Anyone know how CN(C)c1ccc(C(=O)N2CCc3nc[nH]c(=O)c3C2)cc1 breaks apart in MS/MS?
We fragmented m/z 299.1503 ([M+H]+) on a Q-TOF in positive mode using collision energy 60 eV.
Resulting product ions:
(77.039, 51)
(79.055, 28)
(80.050, 31)
(91.055, 30)
(104.050, 27)
(105.058, 47)
(118.066, 14)
(119.074, 12)
(120.082, 45)
(123.056, 20)
(148.077, 100)
(151.051, 23)
Ion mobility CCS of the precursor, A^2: 172.2
